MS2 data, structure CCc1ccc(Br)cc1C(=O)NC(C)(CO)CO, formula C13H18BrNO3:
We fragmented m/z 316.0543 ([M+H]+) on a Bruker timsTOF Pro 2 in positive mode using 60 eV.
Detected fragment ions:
intense [above 30% of base peak]: [78.047, 104.063]
moderate [5-30%]: [77.038, 90.047, 103.055, 114.047, 131.049, 131.073, 132.058, 168.965, 192.964]
